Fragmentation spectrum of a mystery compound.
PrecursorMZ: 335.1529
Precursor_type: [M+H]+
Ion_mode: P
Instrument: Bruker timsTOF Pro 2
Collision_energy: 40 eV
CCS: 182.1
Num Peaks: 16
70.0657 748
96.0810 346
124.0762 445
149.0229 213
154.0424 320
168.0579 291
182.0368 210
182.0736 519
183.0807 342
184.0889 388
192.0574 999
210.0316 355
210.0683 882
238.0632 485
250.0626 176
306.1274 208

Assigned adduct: [M+H]+. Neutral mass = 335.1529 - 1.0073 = 334.1456 Da.
56 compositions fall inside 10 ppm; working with C18H23ClN2O2 (+2.4 ppm; RDBE 8).
Fragment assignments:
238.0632 C12H13ClNO2+, loss of C6H11N
210.0683 C11H13ClNO+, loss of C7H11NO
192.0574 C11H11ClN+, loss of C7H13NO2
184.0889 C10H15ClN+, loss of C8H9NO2
182.0736 C10H13ClN+, loss of C8H11NO2
124.0762 C7H10NO+, loss of C11H14ClNO
70.0657 C4H8N+, loss of C14H16ClNO2; pyrrolinium (proline/pyrrolidine immonium)
Answer: C18H23ClN2O2, CCc1ccc(Cl)c(CC)c1NC(=O)C1CC(=O)N(C2CC2)C1
